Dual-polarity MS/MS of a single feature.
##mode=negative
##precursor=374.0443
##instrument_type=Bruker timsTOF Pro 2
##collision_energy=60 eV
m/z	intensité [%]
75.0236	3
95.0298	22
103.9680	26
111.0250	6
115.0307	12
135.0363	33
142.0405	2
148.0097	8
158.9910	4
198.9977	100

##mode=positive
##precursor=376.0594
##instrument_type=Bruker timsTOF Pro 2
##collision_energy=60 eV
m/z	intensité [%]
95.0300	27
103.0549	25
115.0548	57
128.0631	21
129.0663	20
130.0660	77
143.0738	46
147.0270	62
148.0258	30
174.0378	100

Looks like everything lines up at 375.0516 from 374.0443 as [M-H]-, 375.0521 from 376.0594 as [M+H]+ neutral.
- What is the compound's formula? C17H14FN3O2S2
- What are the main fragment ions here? from the [M+H]+ precursor, 115.0548 C9H7+; 95.0300 C6H4F+
- Give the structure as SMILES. c1(C2(c3nnc(NS(=O)(=O)c4ccccc4F)s3)CC2)ccccc1
